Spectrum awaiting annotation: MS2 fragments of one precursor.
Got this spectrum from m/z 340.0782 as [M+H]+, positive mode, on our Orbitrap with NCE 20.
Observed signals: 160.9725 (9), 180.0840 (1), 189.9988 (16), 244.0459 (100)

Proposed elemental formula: C14H17N3O3S2. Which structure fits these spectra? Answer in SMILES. Cc1ccc(S(=O)(=O)N2CCCC(Oc3ncccn3)C2)s1.
